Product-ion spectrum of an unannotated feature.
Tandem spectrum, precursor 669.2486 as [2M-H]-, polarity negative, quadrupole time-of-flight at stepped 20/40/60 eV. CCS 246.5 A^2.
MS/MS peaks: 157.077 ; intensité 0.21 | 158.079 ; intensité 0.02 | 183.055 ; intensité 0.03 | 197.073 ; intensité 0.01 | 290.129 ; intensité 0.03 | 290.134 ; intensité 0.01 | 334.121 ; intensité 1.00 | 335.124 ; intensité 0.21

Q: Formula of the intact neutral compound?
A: C19H17N3O3
Q: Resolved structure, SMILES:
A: O=C(Cc1cnn(-c2ccccc2)c1)NCc1ccc(C(=O)O)cc1
